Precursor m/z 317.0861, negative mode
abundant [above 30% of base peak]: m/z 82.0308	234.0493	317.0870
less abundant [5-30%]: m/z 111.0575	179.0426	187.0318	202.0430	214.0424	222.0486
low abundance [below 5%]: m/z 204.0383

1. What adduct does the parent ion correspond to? [M-H]-
2. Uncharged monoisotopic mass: 318.0928
3. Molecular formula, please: C15H12F2N4O2
4. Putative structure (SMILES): O=C(NCc1cc(C)on1)c1c[nH]nc1-c1c(F)cccc1F
5. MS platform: Bruker timsTOF Pro 2
6. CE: 20 eV
7. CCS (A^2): 172.6
